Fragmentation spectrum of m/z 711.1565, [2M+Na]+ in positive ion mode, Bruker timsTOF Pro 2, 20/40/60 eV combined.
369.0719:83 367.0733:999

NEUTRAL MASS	344.0831
FORMULA	C17H16N2O4S
RDBE	11
